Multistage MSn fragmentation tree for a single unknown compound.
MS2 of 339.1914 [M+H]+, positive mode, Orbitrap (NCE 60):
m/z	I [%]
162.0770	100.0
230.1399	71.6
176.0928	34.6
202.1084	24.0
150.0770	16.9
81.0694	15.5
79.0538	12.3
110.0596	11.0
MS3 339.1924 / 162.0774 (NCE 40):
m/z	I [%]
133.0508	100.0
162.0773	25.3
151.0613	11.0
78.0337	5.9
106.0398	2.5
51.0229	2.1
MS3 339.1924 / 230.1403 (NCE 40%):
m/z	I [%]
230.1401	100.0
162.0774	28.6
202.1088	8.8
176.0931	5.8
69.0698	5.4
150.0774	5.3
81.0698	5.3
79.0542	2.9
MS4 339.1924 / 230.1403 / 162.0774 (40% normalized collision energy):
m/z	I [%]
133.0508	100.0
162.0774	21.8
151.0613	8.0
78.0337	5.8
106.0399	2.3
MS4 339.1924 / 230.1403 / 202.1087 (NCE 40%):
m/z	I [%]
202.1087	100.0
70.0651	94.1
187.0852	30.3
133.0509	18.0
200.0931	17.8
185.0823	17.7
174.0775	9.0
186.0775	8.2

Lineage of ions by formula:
C18H23N6O+, minus C11H15NO gives C7H8N5+
C18H23N6O+, minus C6H7NO gives C12H16N5+, minus C5H8 gives C7H8N5+
C18H23N6O+, minus C6H7NO gives C12H16N5+, minus C2H4 gives C10H12N5+
{"formula": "C18H22N6O", "smiles": "Cc1cccnc1OCC1CCN(c2ncnc3c2cnn3C)CC1"}
